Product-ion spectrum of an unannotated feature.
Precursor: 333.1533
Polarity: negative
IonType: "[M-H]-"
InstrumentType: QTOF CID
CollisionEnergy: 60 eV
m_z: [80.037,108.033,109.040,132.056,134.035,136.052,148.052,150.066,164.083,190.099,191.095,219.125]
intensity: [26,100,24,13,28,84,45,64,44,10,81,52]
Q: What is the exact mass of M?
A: 334.1605
Q: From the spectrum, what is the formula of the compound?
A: C17H20F2N4O
Q: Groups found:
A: amide, tertiary amine, benzene ring, piperazine, pyrazole, aryl fluoride
Q: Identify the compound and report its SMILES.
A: Cc1[nH]ncc1C(=O)N1CCN(C(C)c2ccc(F)cc2F)CC1
